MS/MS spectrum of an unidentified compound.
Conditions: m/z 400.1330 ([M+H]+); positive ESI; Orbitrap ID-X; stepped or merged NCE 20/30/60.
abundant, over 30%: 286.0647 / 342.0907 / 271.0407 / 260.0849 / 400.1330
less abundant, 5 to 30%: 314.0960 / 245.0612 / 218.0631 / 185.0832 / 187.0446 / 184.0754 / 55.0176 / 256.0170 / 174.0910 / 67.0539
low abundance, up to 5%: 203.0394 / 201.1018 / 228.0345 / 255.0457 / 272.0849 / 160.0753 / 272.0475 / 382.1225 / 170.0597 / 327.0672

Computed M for [M+H]+: 400.1330 - 1.0073 = 399.1257
77 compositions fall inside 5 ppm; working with C20H21N3O4S (+1.1 ppm; RDBE 12).
Given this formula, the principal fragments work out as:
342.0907 C17H16N3O3S+, loss of C3H6O
314.0960 C16H16N3O2S+, loss of C4H6O2
286.0647 C14H12N3O2S+, loss of C6H10O2
260.0849 C13H14N3OS+, loss of C7H8O3
55.0176 C3H3O+, loss of C17H19N3O3S
Structure: COc1ccc2[nH]c(C)c(-c3csc(NC(=O)C4CC(=O)OC4(C)C)n3)c2c1 (C20H21N3O4S).
